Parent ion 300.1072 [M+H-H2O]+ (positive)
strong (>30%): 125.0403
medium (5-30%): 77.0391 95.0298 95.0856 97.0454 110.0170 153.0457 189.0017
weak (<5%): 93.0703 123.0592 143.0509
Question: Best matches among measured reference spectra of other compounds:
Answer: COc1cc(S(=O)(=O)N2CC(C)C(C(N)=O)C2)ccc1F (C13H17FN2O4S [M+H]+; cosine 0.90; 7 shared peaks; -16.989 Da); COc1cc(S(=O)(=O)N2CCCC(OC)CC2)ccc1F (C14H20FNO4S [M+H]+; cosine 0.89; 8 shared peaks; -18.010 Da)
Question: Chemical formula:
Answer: C14H20FNO4S
Question: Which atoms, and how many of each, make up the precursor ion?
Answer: C14H19FNO3S+
Question: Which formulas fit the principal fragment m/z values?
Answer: 189.0017 C7H6FO3S+; 153.0457 C4H11NO3S+; 125.0403 C7H6FO+; 110.0170 C6H3FO+; 97.0454 C6H6F+; 95.0856 C7H11+; 95.0298 C6H4F+; 77.0391 C6H5+
Question: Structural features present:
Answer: alcohol; methoxy; sulfonamide; benzene ring; aryl fluoride
Question: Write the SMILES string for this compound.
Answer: COc1cc(S(=O)(=O)NCC2CCCCC2O)ccc1F
Question: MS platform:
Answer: Bruker timsTOF Pro 2
Question: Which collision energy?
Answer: 40 eV
Question: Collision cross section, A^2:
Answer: 172.5
